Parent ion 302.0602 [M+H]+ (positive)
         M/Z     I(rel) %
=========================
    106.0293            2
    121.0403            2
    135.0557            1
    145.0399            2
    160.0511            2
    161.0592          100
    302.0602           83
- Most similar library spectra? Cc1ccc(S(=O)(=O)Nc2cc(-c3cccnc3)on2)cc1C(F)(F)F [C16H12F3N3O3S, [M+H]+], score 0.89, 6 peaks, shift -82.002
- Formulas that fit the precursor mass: C10H14ClF2NO5 (+0.2 ppm), C12H5F2N7O (+1.9 ppm), C14H11N3O3S (+2.7 ppm); 52 CHNOPSFCl formulas within 10 ppm
- What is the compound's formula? C14H11N3O3S
- Groups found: sulfonamide, benzene ring, pyridine
- Elucidated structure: c1ccccc1S(=O)(=O)Nc1cc(-c2cccnc2)on1
- Which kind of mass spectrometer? Bruker timsTOF Pro 2
- Energy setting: 20 eV
- Collision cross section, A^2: 176.2
